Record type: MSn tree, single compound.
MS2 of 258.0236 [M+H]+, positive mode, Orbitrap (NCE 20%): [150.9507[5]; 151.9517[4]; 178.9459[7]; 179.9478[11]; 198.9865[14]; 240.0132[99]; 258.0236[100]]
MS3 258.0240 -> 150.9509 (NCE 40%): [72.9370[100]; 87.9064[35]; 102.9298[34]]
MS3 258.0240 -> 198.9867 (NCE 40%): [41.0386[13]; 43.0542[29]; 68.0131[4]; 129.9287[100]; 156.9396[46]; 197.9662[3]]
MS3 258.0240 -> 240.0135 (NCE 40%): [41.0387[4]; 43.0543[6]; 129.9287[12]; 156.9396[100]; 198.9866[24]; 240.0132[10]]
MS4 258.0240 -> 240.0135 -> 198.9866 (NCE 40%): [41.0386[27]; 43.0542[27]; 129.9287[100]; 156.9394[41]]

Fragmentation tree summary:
C9H13BrN3O+ -(C2H5NO)-> C7H8BrN2+
C9H13BrN3O+ -(H2O)-> C9H11BrN3+ -(C2H3N)-> C7H8BrN2+
1. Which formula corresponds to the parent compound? C9H12BrN3O
2. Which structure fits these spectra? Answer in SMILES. CNC(=O)c1nc(C(C)C)ncc1Br
